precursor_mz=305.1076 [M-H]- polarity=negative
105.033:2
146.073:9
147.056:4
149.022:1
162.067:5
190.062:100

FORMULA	C14H18N4O2S
SMILES	CCCCc1nnc(NC(=O)c2coc(CC3CC3)n2)s1
INSTRUMENT	Bruker timsTOF Pro 2
COLLISION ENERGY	40 eV
CCS	185.6
